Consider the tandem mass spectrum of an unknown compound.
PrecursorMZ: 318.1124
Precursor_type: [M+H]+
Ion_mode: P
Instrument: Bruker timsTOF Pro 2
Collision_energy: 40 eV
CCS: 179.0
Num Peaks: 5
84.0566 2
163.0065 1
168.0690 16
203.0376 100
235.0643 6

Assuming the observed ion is [M+H]+, M is 318.1124 - 1.0073 = 317.1051 Da.
Searched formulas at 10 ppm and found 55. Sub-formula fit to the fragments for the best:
C10H13F2N7O3 +1.0 ppm, 100%
C12H19N3O5S +1.8 ppm, 100%
C13H15N7OS -2.4 ppm, 100%
C15H16ClN5O +2.5 ppm, 100%
C14H16N5O2P +3.0 ppm, 100%
Peak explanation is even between C15H16ClN5O and C10H13F2N7O3. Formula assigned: C15H16ClN5O (+2.5 ppm, RDBE 10).
Consistent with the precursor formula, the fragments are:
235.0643 C12H12ClN2O+, loss of C3H5N3
203.0376 C11H8ClN2+, loss of C4H9N3O
168.0690 C11H8N2+, loss of C4H9ClN3O
Best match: COC1CC(c2nncn2C)N(c2ccc(C#N)c(Cl)c2)C1 [C15H16ClN5O]
